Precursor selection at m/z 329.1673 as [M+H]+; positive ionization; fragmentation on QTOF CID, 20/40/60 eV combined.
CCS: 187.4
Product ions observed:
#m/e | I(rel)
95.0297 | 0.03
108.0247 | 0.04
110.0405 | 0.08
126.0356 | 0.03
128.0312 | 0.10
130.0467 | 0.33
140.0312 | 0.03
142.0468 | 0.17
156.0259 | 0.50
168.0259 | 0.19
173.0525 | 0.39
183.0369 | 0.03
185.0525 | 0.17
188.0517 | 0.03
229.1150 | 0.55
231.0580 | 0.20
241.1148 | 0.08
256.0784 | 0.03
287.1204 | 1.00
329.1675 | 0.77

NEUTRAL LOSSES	C3H6 (propene) to 287.1204
FORMULA	C16H22F2N2O3
SMILES	CC(C)CNC(=O)c1cc(F)c(NC(=O)COC(C)C)c(F)c1
